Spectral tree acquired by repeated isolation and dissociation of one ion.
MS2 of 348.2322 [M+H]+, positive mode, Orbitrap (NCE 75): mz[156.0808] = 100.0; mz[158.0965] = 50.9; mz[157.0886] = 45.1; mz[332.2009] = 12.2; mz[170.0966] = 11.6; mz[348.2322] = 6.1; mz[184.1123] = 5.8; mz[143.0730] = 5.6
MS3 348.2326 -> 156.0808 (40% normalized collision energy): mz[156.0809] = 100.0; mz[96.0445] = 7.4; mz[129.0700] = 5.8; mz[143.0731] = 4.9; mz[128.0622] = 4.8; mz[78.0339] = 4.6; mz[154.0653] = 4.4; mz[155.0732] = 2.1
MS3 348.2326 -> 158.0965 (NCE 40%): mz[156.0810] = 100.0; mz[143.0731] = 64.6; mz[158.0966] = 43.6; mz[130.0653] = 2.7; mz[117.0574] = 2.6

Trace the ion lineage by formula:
C24H30NO+ -(C13H20O)-> C11H10N+
C24H30NO+ -(C13H18O)-> C11H12N+
Which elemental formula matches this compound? C24H29NO
Best-matching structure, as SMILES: C1(=O)C=C2CCC3C(CCC4(C)C(c5cccnc5)=CCC34)C2(C)CC1
